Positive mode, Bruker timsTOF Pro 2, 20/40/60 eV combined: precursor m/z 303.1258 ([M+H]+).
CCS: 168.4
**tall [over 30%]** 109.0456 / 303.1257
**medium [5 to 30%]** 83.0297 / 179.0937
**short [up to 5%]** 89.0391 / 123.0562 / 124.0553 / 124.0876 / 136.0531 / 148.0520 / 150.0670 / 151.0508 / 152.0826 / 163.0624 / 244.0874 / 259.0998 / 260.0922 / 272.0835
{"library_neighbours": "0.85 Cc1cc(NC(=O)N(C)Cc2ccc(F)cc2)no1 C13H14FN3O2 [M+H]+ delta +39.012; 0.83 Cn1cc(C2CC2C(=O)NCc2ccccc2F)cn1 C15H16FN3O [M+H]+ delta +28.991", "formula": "C15H15FN4O2", "smiles": "Cc1noc2ncnc(N(CCO)Cc3cccc(F)c3)c12"}
